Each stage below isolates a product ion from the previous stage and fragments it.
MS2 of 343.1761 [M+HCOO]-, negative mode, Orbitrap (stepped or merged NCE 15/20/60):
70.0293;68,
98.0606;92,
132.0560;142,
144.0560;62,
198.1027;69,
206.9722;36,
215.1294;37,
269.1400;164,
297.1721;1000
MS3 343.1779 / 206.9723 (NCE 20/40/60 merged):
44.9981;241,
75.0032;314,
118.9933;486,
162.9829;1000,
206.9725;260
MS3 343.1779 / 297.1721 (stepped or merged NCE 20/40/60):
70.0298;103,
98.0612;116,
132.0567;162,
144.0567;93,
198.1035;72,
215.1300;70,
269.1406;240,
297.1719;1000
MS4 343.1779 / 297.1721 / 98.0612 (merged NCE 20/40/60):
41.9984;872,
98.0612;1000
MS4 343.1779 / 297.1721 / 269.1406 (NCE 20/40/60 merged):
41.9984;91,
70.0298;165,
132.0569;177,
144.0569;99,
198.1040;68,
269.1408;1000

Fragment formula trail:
C18H23N4O3-, minus CH2O2 gives C17H21N4O-, minus C12H13N3 gives C5H8NO-
C18H23N4O3-, minus CH2O2 gives C17H21N4O-, minus C2H4 gives C15H17N4O-
Determine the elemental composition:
C17H22N4O
Propose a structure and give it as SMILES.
c12ccccc1nc(N1CCC(NC(=O)C3CCC3)CC1)[nH]2
